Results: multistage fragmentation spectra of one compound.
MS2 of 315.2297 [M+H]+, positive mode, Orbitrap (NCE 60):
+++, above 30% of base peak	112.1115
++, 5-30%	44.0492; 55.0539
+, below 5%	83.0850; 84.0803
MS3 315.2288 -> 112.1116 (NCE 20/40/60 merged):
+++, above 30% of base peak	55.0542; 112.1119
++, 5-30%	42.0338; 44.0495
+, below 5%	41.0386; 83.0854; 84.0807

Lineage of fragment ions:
C17H27N6+ -(C10H13N5)-> C7H14N+
Neutral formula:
C17H26N6
Can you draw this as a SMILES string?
Cc1cc(N2CCCC2)n2nc(CN3CCCCC3C)nc2n1
Identity:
2-METHYL-1-{[5-METHYL-7-(PYRROLIDIN-1-YL)-[1,2,4]TRIAZOLO[1,5-A]PYRIMIDIN-2-YL]METHYL}PIPERIDINE
